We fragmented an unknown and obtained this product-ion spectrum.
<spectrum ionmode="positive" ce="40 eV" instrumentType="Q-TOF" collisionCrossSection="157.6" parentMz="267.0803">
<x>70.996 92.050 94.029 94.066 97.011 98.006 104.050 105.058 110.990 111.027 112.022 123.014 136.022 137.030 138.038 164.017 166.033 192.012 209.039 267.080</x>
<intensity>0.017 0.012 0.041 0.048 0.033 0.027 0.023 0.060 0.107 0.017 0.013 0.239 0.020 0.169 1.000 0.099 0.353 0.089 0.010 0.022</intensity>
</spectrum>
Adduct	[M+H]+
Formula	C12H14N2O3S
Name	2-(furan-2-yl)-N-(3-hydroxypropyl)-5-methyl-1,3-thiazole-4-carboxamide
Smiles	Cc1sc(-c2ccco2)nc1C(=O)NCCCO
